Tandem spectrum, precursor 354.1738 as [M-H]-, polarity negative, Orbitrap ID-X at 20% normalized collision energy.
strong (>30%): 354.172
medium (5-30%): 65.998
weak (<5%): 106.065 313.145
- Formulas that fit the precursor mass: C19H22FN5O (+0.7 ppm), C12H30N5O3PS (+1.1 ppm), C11H29N7O2S2 (-3.8 ppm), C22H21N5 (+3.9 ppm); 20 CHNOPSFCl formulas within 5 ppm
- Identify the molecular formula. C19H22FN5O
- Assigned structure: N#CC1C(=O)NC(N2CCN(c3ccccc3F)CC2)=NC12CCCC2
